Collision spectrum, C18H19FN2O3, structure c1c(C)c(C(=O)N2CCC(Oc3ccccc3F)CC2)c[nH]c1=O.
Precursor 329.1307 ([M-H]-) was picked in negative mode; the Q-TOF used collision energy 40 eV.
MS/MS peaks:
big peaks [>30%]: 217.099 [C12H13N2O2-], 111.025 [C6H4FO-] | mid-size peaks [5-30%]: 163.051 [C8H7N2O2-] | small peaks [<5%]: 91.019 [C6H3O-]
CCS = 187.7
